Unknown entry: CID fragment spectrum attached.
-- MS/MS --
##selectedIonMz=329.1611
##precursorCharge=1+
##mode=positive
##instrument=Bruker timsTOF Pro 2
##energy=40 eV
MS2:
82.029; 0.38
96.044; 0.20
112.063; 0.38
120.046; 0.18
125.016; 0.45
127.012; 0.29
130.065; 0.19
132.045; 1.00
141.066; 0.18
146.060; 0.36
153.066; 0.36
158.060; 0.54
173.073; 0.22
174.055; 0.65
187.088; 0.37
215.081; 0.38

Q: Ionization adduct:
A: [M+H]+
Q: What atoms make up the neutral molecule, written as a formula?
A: C17H20N4O3
Q: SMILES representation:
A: Cn1c(CNc2ccccc2C(=O)NC2CC2)cc(=O)n(C)c1=O
